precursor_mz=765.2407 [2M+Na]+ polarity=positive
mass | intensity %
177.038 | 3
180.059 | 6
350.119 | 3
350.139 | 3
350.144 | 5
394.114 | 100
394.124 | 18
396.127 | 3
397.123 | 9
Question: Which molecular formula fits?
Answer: C22H17N3O3
Question: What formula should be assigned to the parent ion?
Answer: C44H34N6NaO6+
Question: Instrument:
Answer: Bruker timsTOF Pro 2
Question: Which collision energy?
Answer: 20/40/60 eV combined
Question: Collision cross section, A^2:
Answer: 281.6
